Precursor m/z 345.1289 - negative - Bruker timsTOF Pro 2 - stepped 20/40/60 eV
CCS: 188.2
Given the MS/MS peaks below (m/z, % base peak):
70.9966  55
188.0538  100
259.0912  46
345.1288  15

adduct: [M-H]-
candidate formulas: C15H21ClF2N4O (-2.9 ppm), C18H22N2O3S (+3.1 ppm), C10H19ClN10O2 (-5.6 ppm), C13H20F2N6OS (-7.4 ppm); 79 CHNOPSFCl formulas within 10 ppm
formula: C18H22N2O3S
smiles: CCN(CC(C)C(=O)O)C(=O)c1sc(Cc2ccccc2)nc1C
